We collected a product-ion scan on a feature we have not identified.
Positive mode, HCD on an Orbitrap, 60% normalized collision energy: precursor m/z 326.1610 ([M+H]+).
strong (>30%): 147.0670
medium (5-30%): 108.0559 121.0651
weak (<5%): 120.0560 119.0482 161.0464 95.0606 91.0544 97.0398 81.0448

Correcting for [M+H]+, the parent compound comes out at 326.1610 - 1.0073 = 325.1537 Da.
formula_candidates=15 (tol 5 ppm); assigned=C17H19N5O2; error=-0.5 ppm; rdbe=11
MS2 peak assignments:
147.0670 C7H7N4+, loss of C10H13NO2
121.0651 C8H9O+, loss of C9H11N5O
120.0560 C6H6N3+, loss of C11H14N2O2
Fragment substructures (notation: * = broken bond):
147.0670 *CNc1cnc2cnccn12
121.0651 *Cc1cccc(OC)c1
120.0560 *c1cnc2cnccn12
On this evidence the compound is 3-({IMIDAZO[1,2-A]PYRAZIN-3-YL}AMINO)-N-[(3-METHOXYPHENYL)METHYL]PROPANAMIDE (C17H19N5O2), SMILES COc1cccc(CNC(=O)CCNc2cnc3cnccn23)c1.
